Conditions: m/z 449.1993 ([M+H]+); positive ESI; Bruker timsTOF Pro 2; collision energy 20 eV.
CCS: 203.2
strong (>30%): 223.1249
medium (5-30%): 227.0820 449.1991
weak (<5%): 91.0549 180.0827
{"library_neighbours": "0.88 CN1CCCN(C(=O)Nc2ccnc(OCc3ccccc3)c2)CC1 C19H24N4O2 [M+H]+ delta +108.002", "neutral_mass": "448.1911", "formula": "C25H25FN4O3", "fragments": "227.0820 C13H11N2O2+; 223.1249 C12H16FN2O+", "rdbe": "15", "groups": "amide; urea; benzene ring; pyridine; aryl fluoride", "smiles": "O=C(Nc1cccn(Cc2ccccc2)c1=O)N1CCCN(C(=O)c2ccccc2F)CC1"}
